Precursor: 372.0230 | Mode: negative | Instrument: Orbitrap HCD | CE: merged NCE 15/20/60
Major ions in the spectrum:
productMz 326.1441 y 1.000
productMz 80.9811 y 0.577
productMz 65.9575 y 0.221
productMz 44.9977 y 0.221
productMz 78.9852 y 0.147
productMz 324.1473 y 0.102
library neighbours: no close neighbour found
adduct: [M+Cl]-
formula: C16H16ClNO3S
rdbe: 9
groups: amide; ketone; benzene ring; thiophene; aryl chloride
smiles: CC(=O)c1ccc(CCNC(=O)COc2ccc(Cl)cc2)s1
